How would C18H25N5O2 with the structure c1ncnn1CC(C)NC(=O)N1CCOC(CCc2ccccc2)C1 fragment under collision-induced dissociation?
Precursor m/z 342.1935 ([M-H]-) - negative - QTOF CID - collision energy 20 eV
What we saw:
[342.194, 100] C18H24N5O2-, [190.123, 30] C12H16NO-, [151.061, 17] C6H7N4O-, [133.066, 93] C9H9O-, [86.061, 6] C4H8NO-, [68.026, 47] C2H2N3-
Ion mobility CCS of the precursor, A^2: 189.3
